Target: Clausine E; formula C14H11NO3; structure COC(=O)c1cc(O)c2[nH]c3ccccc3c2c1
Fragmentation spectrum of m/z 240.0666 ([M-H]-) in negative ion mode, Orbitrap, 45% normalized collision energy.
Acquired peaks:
129.0576:10; 140.0498:2; 153.0576:3 = C11H7N-; 157.0524:15; 168.0445:3; 180.0446:2 = C12H6NO-; 181.0524:100 = C12H7NO-; 184.0394:20; 196.0395:3 = C12H6NO2-; 197.0472:7 = C12H7NO2-; 212.0343:7; 240.0656:45 = C14H10NO3-
